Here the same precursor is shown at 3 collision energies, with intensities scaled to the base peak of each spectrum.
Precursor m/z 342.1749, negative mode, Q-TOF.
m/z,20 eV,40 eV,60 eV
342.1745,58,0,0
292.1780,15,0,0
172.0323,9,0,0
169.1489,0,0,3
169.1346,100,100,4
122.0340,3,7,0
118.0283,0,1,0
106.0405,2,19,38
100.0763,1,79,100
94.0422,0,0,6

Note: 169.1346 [C9H17N2O-] is the top peak at low CE, replaced by 100.0763 [C5H10NO-] once the energy is high.
{"adduct": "[M-H]-", "fragments": "292.1780 C14H22N5O2-, 169.1346 C9H17N2O-, 106.0405 C5H4N3-, 100.0763 C5H10NO-", "formula": "C15H23F2N5O2", "smiles": "CC(C)(C)C(=O)N1CCN(C(=O)NCc2nccn2C(F)F)CC1"}
